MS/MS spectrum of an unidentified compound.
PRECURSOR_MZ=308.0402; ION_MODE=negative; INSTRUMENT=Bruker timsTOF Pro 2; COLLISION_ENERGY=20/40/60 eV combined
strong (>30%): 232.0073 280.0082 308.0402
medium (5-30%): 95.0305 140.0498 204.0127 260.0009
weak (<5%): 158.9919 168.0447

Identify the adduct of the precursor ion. [M-H]-
Exact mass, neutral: 309.0471
Which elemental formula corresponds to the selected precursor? C14H11FNO4S-
Dominant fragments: 280.0082 C12H7FNO4S-, 232.0073 C11H6NO3S-, 95.0305 C6H4F-
Annotate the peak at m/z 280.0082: C12H7FNO4S-
Which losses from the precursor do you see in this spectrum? C2H4 (ethylene) to 280.0082
Determine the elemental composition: C14H12FNO4S
From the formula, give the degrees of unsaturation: 9
What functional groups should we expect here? aniline nitrogen, sulfonamide, benzene ring, aryl fluoride
SMILES: O=S(=O)(Nc1ccc2c(c1)OCCO2)c1ccccc1F
